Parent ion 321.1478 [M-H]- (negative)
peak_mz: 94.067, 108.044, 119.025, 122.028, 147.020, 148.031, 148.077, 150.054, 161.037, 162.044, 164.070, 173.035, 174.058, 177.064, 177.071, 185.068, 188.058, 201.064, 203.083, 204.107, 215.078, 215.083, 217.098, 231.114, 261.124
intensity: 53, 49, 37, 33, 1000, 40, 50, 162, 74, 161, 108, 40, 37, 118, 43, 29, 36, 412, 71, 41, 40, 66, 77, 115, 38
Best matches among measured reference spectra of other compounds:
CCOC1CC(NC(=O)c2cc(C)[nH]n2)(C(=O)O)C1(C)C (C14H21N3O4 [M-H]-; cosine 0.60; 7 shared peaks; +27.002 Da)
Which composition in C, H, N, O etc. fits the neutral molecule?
C16H22N2O5
Which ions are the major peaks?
231.114 C13H15N2O2-; 217.098 C12H13N2O2-; 162.044 C8H6N2O2-; 161.037 C8H5N2O2-; 147.020 C7H3N2O2-
What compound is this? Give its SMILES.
n1ccc(OC)cc1C(=O)NC1(C(=O)O)CC(OCC)C1(C)C
Which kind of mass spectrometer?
Bruker timsTOF Pro 2
CE:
40 eV
CCS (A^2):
186.4
